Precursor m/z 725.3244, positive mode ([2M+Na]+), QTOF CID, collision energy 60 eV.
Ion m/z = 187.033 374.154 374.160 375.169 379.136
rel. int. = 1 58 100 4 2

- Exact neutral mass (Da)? 351.1682
- Determine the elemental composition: C18H25NO6
